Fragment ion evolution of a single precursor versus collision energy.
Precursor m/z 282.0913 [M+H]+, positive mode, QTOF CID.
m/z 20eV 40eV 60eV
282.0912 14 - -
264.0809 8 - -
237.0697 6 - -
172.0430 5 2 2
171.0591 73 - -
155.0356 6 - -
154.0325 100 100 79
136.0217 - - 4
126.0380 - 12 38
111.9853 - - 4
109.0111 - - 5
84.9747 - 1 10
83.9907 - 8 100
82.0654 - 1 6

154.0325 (C7H8NOS+) is most intense at low collision energy but is overtaken by 83.9907 (C3H2NS+) at high collision energy.
formula	C12H15N3O3S
smiles	CC(C)c1nc(C(=O)NC2CCC(=O)NC2=O)cs1
